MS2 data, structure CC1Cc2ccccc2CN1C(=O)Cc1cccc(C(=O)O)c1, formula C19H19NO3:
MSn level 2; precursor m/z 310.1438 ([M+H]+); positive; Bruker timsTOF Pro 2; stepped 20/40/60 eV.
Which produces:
```
• 310.145 -> I=100 C19H20NO3+
• 292.134 -> I=60 C19H18NO2+
• 91.055 -> I=48 C7H7+
• 146.097 -> I=38 C10H12N+
• 135.045 -> I=25 C8H7O2+
• 131.085 -> I=21 C10H11+
• 119.050 -> I=12 C8H7O+
• 148.113 -> I=11 C10H14N+
• 116.062 -> I=10 C9H8+
• 129.070 -> I=10 C10H9+
• 115.055 -> I=6 C9H7+
• 119.086 -> I=4 C9H11+
• 77.039 -> I=3 C6H5+
• 128.063 -> I=3 C10H8+
• 117.060 -> I=3
• 89.039 -> I=3 C7H5+
```
CCS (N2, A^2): 177.2
